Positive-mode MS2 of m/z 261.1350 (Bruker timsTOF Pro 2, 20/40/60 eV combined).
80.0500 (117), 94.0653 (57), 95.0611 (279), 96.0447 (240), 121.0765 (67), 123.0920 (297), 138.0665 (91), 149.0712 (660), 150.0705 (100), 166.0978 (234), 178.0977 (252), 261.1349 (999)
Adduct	[M+H]+
Formula	C13H16N4O2
Rdbe	8
Smiles	O=C(NCc1cc(C)no1)c1cc(C2CC2)n(C)n1
